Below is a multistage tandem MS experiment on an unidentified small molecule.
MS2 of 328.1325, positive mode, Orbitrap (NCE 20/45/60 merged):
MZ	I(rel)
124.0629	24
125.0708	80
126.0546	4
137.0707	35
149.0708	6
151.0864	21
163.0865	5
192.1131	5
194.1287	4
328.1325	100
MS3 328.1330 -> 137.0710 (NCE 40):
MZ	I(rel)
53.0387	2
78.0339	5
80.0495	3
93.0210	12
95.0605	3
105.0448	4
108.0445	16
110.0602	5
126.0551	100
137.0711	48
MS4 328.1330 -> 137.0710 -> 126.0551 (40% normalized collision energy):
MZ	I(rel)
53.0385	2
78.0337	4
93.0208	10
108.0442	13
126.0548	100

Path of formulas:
C14H22N3O4S+ -(C7H13NO3S)-> C7H9N2O+
Which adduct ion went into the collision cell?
[M+H]+
Formula:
C14H21N3O4S
Structure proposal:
O=S(=O)(C1CCOC1)N1CCN(c2cc(OC)ccn2)CC1
